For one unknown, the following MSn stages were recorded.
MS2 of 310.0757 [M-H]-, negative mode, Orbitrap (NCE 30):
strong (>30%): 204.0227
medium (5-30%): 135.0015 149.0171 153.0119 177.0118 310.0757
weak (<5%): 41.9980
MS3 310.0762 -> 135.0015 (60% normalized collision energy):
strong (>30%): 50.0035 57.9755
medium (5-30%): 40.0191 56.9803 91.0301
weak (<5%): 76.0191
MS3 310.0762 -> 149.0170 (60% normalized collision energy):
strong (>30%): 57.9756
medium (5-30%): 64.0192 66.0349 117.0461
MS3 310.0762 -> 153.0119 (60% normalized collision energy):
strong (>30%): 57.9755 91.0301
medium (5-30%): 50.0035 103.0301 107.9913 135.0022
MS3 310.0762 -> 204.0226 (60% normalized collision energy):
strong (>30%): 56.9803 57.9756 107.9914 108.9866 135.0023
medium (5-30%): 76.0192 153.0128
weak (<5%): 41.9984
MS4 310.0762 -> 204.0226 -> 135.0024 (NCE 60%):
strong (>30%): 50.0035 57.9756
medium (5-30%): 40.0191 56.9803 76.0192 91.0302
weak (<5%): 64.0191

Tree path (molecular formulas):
C15H12N5OS- -(C9H9N3O)-> C6H3N2S-
C15H12N5OS- -(C6H6N2)-> C9H6N3OS- -(C3H3NO)-> C6H3N2S-
1. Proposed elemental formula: C15H13N5OS
2. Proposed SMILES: O=C(NC1CN(c2ccccn2)C1)c1ccc2nsnc2c1
